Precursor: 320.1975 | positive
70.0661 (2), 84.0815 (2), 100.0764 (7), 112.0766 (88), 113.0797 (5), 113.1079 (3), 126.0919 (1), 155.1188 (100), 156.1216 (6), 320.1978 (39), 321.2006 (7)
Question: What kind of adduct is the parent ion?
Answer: [M+H]+
Question: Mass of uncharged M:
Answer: 319.1896
Question: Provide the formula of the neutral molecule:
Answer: C17H25N3O3
Question: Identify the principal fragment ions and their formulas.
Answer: 155.1188 C8H15N2O+; 113.1079 C6H13N2+; 112.0766 C6H10NO+; 100.0764 C5H10NO+
Question: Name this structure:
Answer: 3-(4-acetyl-1,4-diazepan-1-yl)-N-(3-methoxyphenyl)propanamide
Question: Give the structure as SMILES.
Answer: COc1cccc(NC(=O)CCN2CCCN(C(C)=O)CC2)c1
Question: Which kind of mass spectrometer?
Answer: Bruker timsTOF Pro 2
Question: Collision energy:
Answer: stepped 20/40/60 eV
Question: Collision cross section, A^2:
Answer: 179.2
